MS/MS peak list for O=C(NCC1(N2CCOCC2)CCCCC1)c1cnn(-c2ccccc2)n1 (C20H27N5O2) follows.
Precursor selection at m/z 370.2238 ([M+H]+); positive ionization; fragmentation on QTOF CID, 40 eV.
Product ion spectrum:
INTENSE: 172.051 [C9H6N3O+]. MODERATE: 88.076 [C4H10NO+], 95.086 [C7H11+], 189.078 [C9H9N4O+]. FAINT: 67.055 [C5H7+], 201.078 [C10H9N4O+], 283.156 [C16H19N4O+].
CCS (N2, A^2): 193.6
